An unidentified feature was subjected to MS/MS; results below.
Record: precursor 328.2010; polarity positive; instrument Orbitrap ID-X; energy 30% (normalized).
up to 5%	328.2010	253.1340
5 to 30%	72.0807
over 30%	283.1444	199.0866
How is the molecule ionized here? [M+H]+. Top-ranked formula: C19H25N3O2. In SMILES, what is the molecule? CN(C)CCN(C(=O)c1ccc2ccccc2n1)C1CCOCC1.
